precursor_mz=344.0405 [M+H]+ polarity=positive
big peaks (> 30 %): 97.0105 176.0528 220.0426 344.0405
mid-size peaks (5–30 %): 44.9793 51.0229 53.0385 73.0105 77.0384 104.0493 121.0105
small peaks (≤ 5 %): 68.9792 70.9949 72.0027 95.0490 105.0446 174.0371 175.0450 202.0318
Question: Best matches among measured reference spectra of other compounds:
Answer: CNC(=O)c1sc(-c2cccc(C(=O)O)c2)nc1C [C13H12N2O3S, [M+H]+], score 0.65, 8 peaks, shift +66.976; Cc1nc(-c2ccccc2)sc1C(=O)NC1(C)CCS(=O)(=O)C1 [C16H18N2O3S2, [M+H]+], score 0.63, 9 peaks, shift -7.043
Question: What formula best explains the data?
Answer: C17H13NO3S2
Question: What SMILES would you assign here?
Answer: Cc1nc(-c2ccccc2)sc1C(=O)OCC(=O)c1cccs1
Question: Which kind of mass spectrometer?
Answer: Orbitrap ID-X, MSn scans merged into one pseudo-MS2
Question: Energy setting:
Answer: NCE 20/40/60 merged
